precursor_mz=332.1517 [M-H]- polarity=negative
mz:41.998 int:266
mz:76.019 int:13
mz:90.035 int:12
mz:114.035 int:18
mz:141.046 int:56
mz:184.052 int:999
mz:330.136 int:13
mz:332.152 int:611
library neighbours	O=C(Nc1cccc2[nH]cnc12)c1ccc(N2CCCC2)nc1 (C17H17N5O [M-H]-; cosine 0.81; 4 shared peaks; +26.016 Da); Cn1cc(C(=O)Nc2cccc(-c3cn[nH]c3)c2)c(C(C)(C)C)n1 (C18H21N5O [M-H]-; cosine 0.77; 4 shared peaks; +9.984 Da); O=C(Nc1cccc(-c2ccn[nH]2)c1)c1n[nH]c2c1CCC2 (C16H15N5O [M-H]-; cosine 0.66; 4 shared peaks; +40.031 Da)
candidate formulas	C19H19N5O (0.0 ppm), C9H25FN5O5P (+3.7 ppm), C18H23NO5 (+4.1 ppm); 19 CHNOPSFCl formulas within 5 ppm
formula	C19H19N5O
fragments	184.052 C10H6N3O-; 141.046 C9H5N2-; 41.998 CNO-
diagnostic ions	41.998 = cyanate
rdbe	13
groups	amide, benzene ring, pyridine, pyrrolidine, pyrazole
smiles	O=C(Nc1cccc(-c2ccn[nH]2)c1)c1ccc(N2CCCC2)nc1
instrument	Orbitrap ID-X, MSn scans merged into one pseudo-MS2
collision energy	NCE 20/40/45/60 merged
